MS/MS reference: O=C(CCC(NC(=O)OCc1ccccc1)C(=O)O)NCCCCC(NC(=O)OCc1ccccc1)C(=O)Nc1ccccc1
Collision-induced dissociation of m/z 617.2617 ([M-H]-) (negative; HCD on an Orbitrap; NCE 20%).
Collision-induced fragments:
Major (over 30%): 357.1552 / 401.1451 [C19H21N4O6-]
Moderate (5 to 30%): 509.2022 [C26H29N4O7-]
